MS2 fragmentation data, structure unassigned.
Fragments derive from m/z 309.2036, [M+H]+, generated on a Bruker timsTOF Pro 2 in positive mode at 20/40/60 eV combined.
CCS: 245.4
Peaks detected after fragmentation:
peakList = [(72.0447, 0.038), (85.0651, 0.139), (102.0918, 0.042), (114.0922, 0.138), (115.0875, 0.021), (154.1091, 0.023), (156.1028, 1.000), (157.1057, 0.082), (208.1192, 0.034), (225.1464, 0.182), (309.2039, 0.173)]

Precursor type [M+H]+; M(neutral) = 309.2036 - 1.0073 = 308.1963 Da.
At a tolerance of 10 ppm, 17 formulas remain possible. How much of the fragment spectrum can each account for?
C14H24N6O2 +0.8 ppm, 95%
C11H25FN6O3 -2.9 ppm, 81%
C12H29N4O3P -4.6 ppm, 95%
C14H29FN2O2S +9.6 ppm, 87%
Rather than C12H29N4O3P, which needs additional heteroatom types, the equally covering C14H24N6O2 is selected (+0.8 ppm, RDBE 6).
Interpretation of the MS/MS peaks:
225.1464 C9H17N6O+, loss of C5H8O
208.1192 C9H14N5O+, loss of C5H11NO
156.1028 C8H14NO2+, loss of C6H11N5
114.0922 C6H12NO+, loss of C8H13N5O
102.0918 C5H12NO+, loss of C9H13N5O
85.0651 C5H9O+, loss of C9H16N6O
72.0447 C3H6NO+, loss of C11H19N5O
Structural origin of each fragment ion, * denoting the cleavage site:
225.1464 *NCCC(=O)NC(C)c1nnnn1C1CC1
208.1192 *CCC(=O)NC(C)c1nnnn1C1CC1
156.1028 *C(=O)CCNC(=O)CC(C)C
114.0922 *CNC(=O)CC(C)C
Confirmed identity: N-(2-{[1-(1-cyclopropyl-1H-1,2,3,4-tetrazol-5-yl)ethyl]carbamoyl}ethyl)-3-methylbutanamide, C14H24N6O2, C1CC1n1nnnc1C(C)NC(=O)CCNC(=O)CC(C)C
